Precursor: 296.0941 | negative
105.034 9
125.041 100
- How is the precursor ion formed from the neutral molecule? [M-H]-
- Anyone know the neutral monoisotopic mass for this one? 297.1013
- what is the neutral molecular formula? C14H16FNO5
- Which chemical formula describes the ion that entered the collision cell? C14H15FNO5-
- What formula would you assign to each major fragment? 125.041 C7H6FO-; 105.034 C7H5O-
- Structure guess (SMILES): O=C(O)C1COCCN1C(=O)COc1cc(C)ccc1F
- Instrument: Bruker timsTOF Pro 2
- Collision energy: 60 eV
- Collision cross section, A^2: 243.9
